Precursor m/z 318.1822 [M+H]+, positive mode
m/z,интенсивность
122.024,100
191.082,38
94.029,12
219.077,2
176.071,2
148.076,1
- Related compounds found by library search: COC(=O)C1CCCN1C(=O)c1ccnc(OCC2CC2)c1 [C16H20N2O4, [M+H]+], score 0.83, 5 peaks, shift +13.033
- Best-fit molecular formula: C17H23N3O3
- Can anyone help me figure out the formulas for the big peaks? 191.082 C10H11N2O2+; 122.024 C6H4NO2+; 94.029 C5H4NO+
- Inferred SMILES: CN(C)C(=O)C1CCCN1C(=O)c1ccnc(OC2CCC2)c1
- Instrument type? Bruker timsTOF Pro 2
- Collision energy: 40 eV
